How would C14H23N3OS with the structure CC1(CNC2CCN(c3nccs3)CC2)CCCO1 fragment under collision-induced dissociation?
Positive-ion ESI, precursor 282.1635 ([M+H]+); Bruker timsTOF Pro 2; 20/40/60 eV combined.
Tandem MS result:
86.0060 11 C3H4NS+
99.0808 10 C6H11O+
111.0015 3 C4H3N2S+
112.0221 2 C5H6NS+
113.0172 100 C4H5N2S+
139.0331 17 C6H7N2S+
155.0647 8 C7H11N2S+
156.1389 9 C9H18NO+
167.0645 45 C8H11N2S+
184.0909 7 C8H14N3S+
282.1641 83 C14H24N3OS+
CCS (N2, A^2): 159.6
